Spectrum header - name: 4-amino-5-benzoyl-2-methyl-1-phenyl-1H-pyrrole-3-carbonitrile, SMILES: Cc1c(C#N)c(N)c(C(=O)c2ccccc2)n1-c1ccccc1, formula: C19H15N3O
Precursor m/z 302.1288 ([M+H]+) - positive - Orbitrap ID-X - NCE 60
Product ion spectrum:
#m/z	norm. int.
105.033	100
95.049	41
224.082	21
77.038	20
105.044	15
196.087	11
169.076	6
